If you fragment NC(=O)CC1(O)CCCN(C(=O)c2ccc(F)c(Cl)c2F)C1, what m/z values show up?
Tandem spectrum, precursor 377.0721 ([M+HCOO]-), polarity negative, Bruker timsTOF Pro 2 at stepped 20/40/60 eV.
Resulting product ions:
174.036 <5%> <C10H5FNO->; 183.997 <4%> <C8H4ClFNO->; 188.050 <2%>; 195.997 <4%> <C9H4ClFNO->; 216.046 <3%> <C12H7FNO2->; 252.023 <48%> <C12H8ClFNO2->; 267.070 <7%> <C13H13ClFN2O->; 268.055 <11%> <C13H12ClFNO2->; 269.050 <8%> <C12H11ClFN2O2->; 272.029 <8%> <C12H9ClF2NO2->; 293.050 <2%> <C14H11ClFN2O2->; 294.033 <15%> <C14H10ClFNO3->; 311.060 <100%> <C14H13ClFN2O3->; 331.066 <8%> <C14H14ClF2N2O3->
CCS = 176.5
